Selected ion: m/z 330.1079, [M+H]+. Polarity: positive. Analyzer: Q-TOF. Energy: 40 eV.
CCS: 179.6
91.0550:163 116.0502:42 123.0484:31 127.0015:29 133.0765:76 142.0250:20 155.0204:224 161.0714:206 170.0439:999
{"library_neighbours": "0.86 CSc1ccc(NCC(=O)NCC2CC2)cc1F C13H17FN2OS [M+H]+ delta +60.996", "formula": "C17H16FN3OS", "smiles": "c1cc(NCc2nnc(Cc3ccccc3)o2)cc(F)c1SC", "name": "N-[(5-benzyl-1,3,4-oxadiazol-2-yl)methyl]-3-fluoro-4-(methylsulfanyl)aniline"}
